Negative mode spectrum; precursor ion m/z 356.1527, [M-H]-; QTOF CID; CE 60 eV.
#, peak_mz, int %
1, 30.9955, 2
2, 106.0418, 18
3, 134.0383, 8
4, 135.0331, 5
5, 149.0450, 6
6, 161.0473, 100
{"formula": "C18H20FN5O2", "smiles": "c12ncnc(NCC(c3cccc(F)c3)N3CCOCC3)c1c(C)no2", "name": "N-[2-(3-fluorophenyl)-2-(morpholin-4-yl)ethyl]-3-methyl-[1,2]oxazolo[5,4-d]pyrimidin-4-amine"}
